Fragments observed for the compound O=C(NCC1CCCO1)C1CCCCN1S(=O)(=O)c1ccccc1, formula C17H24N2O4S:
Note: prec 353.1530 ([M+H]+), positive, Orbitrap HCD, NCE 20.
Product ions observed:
84.0804/16 C5H10N+, 132.0804/9 C9H10N+, 224.0354/3, 224.0740/100 C11H14NO2S+, 353.1533/19 C17H25N2O4S+
